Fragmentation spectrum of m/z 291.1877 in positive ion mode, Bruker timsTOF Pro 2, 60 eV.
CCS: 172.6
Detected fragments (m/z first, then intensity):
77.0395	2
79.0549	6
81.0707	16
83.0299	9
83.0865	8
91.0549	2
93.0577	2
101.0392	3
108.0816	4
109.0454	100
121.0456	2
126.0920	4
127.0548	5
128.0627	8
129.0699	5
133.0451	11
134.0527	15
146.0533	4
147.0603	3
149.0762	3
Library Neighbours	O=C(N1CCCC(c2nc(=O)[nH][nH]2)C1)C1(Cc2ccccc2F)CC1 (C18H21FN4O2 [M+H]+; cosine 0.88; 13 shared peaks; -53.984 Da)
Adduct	[M+H]+
Neutral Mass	290.1794
Candidate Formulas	C17H23FN2O (+3.4 ppm), C7H21F3N8O (+4.8 ppm), C20H22N2 (+7.3 ppm); 13 CHNOPSFCl formulas within 10 ppm
Formula	C17H23FN2O
Diagnostic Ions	109.0454 = fluorobenzyl
Rdbe	7
Smiles	O=C(N)C1CCCC(NC2CC(c3ccc(F)cc3)C2)C1
Name	3-{[3-(4-fluorophenyl)cyclobutyl]amino}cyclohexane-1-carboxamide
